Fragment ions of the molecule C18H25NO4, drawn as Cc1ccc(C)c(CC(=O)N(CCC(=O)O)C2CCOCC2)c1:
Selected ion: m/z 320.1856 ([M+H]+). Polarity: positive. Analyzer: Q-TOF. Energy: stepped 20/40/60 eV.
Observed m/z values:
MZ	I	Annotation
90.056	0.04	C3H8NO2+
91.055	0.11	C7H7+
102.056	0.05	C4H8NO2+
114.092	0.16	C6H12NO+
117.071	0.04	C9H9+
119.086	1.00	C9H11+
156.102	0.04	C8H14NO2+
174.113	0.74	C8H16NO3+
218.118	0.05	C13H16NO2+
236.129	0.05	C13H18NO3+
302.176	0.07	C18H24NO3+
320.187	0.08	C18H26NO4+
